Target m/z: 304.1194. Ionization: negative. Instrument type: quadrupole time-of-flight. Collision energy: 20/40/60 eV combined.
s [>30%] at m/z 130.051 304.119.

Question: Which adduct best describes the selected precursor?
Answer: [M-H]-
Question: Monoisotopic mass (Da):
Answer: 305.1263
Question: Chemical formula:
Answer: C16H19NO5
Question: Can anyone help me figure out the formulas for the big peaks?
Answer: 130.051 C5H8NO3-
Question: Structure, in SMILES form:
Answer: O=C(O)C1CN(C(=O)CC2OCCc3ccccc32)CCO1
